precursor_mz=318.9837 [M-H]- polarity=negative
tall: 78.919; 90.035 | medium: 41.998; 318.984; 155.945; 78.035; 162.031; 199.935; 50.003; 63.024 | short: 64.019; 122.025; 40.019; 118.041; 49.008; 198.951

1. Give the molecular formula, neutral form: C12H9BrN4O2
2. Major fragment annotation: 155.945 C5H3BrN-, 90.035 C6H4N-, 78.919 Br-, 78.035 C5H4N-, 41.998 CNO-
3. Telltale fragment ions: 78.919 = bromide, 41.998 = cyanate
4. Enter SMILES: O=C(NNC(=O)c1cncc(Br)c1)c1cccnc1
5. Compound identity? 5-bromo-N'-(3-pyridinylcarbonyl)nicotinohydrazide
6. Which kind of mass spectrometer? Orbitrap ID-X, MSn scans merged into one pseudo-MS2
7. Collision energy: NCE 20/40/45/60 merged
